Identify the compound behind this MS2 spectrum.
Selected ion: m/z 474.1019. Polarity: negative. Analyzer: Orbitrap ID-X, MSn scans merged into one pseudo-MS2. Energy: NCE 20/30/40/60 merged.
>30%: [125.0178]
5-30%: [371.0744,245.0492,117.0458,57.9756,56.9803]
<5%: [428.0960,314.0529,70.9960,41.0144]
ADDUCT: [M+HCOO]-
NEUTRAL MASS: 429.1042
PRECURSOR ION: C19H20N7O4S2-
FRAGMENTS: 371.0744 C16H15N6OS2-; 125.0178 C5H5N2S-; 56.9803 C2HS-
FORMULA: C18H19N7O2S2
RDBE: 13
GROUPS: amide; imide; urea; thioether; benzene ring
SMILES: CNC(=O)NC(=O)CSc1nnc(CSc2ccc(C)nn2)n1-c1ccccc1
